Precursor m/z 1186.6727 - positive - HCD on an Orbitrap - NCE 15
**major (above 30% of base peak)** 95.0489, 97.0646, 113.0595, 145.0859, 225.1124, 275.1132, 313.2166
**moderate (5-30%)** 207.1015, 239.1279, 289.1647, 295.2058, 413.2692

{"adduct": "[M+NH4]+", "neutral_mass": "1168.6393", "precursor_ion": "C60H100NO22+", "fragments": "413.2692 C26H37O4+; 313.2166 C21H29O2+; 275.1132 C12H19O7+; 113.0595 C6H9O2+; 97.0646 C6H9O+; 95.0489 C6H7O+", "formula": "C60H96O22", "rdbe": "13", "class": "Steroids and steroid derivatives", "np_class": "Terpenoids / Steroids / Pregnane steroids", "groups": "ester; ketone; alcohol; methoxy; glycoside; steroid-type tetracycle", "smiles": "CC=C(C)C(=O)OC1CC2C(CC=C3CC(OC4CC(OC)C(OC5CC(OC)C(OC6CC(OC)C(OC7CC(OC)C(OC8OC(CO)C(O)C(O)C8O)C(C)O7)C(C)O6)C(C)O5)C(C)O4)CCC32C)C2(O)CCC(C(C)=O)C12C", "name": "Hoodigoside I"}
